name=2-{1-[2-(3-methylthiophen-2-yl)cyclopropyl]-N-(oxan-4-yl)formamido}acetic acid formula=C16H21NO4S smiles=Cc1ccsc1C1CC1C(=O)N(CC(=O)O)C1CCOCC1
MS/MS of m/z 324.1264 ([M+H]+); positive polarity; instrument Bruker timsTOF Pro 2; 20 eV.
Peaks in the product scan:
mz,intensity
131.0491,2
137.0423,6
160.0972,6
165.0373,100
167.0345,6
